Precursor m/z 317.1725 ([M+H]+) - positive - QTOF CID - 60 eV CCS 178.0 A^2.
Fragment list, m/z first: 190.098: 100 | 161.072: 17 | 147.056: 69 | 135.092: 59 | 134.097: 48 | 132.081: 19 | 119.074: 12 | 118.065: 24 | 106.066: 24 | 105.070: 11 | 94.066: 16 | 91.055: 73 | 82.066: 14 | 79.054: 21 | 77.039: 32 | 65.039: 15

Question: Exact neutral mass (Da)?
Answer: 316.1648
Question: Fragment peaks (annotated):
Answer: 190.098 C10H12N3O+, 161.072 C9H9N2O+, 147.056 C8H7N2O+, 135.092 C8H11N2+, 118.065 C8H8N+, 106.066 C7H8N+, 79.054 C6H7+, 77.039 C6H5+
Question: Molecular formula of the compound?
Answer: C15H20N6O2
Question: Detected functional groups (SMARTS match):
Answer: amide, tertiary amine, piperidine, pyrazole
Question: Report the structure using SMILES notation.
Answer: NC(=O)c1cc(C2CCCN(Cc3noc(C4CC4)n3)C2)n[nH]1
